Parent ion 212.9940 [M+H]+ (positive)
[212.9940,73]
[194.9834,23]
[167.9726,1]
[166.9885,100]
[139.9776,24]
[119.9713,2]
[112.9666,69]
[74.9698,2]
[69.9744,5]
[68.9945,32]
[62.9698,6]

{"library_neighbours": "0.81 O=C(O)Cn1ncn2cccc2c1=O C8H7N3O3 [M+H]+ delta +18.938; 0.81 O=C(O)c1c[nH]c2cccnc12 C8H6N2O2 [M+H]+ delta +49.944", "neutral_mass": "211.9867", "formula": "C5H3F3N2O2S", "fragments": "194.9834 C5H2F3N2OS+, 166.9885 C4H2F3N2S+, 68.9945 CF3+", "smiles": "Nc1nc(C(=O)O)c(C(F)(F)F)s1", "instrument": "Orbitrap ID-X, MSn scans merged into one pseudo-MS2", "collision_energy": "stepped or merged NCE 20/40/45/60"}
